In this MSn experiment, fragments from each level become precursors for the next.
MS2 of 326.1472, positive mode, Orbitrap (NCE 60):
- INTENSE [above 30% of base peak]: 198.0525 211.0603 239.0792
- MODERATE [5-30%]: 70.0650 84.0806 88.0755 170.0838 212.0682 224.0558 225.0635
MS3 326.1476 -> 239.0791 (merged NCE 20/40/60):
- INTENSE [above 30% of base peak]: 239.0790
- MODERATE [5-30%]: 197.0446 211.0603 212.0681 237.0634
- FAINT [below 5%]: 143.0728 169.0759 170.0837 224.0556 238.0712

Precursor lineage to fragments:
C16H19F3N3O+ -(C4H9NO)-> C12H10F3N2+
Question: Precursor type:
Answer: [M+H]+
Question: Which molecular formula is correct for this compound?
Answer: C16H18F3N3O
Question: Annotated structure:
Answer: OCCN1CCN(c2ccnc3cc(C(F)(F)F)ccc23)CC1
